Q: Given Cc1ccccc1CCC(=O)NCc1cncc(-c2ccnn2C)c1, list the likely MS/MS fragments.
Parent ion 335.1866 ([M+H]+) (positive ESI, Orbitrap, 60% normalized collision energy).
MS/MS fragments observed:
105.0696: 1000 C8H9+
172.0867: 860 C10H10N3+
189.1133: 553 C10H13N4+
145.0757: 481 C9H9N2+
119.0853: 275 C9H11+
187.0976: 249 C10H11N4+
118.0649: 179 C8H8N+
157.0632: 105 C9H7N3+
173.0946: 92 C10H11N3+
155.0601: 86 C10H7N2+
91.0540: 85 C7H7+
92.0492: 75 C6H6N+
